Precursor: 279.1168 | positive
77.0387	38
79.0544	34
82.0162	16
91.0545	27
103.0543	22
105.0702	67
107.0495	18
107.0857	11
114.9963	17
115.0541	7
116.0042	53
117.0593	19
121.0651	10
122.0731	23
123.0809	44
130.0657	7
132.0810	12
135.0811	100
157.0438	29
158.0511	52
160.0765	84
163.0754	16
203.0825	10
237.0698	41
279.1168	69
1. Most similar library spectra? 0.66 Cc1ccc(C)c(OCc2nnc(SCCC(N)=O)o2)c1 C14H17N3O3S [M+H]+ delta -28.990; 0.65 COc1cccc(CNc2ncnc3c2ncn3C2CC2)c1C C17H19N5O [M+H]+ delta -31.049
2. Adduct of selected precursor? [M+H]+
3. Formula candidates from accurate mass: C12H12F2N6 (+1.3 ppm), C14H18N2O2S (+2.2 ppm), C6H14F4N6O2 (-6.9 ppm); 28 CHNOPSFCl formulas within 10 ppm
4. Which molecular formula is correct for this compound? C14H18N2O2S
5. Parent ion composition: C14H19N2O2S+
6. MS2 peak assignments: 158.0511 C6H10N2OS+, 135.0811 C9H11O+, 123.0809 C8H11O+, 116.0042 C3H4N2OS+, 105.0702 C8H9+
7. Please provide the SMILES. CCCSc1nnc(COc2cc(C)ccc2C)o1
8. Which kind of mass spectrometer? Bruker timsTOF Pro 2
9. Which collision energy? 20/40/60 eV combined
10. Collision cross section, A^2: 166.0
